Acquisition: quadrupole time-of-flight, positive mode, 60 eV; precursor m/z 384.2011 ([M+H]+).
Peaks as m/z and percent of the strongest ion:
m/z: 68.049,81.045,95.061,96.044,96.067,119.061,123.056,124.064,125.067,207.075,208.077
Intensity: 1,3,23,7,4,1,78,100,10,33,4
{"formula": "C18H24F3N5O", "smiles": "Cc1nn(C)c(OCC(F)(F)F)c1CN1CCC(CNc2ccccn2)C1", "name": "N-[(1-{[1,3-dimethyl-5-(2,2,2-trifluoroethoxy)-1H-pyrazol-4-yl]methyl}pyrrolidin-3-yl)methyl]pyridin-2-amine"}
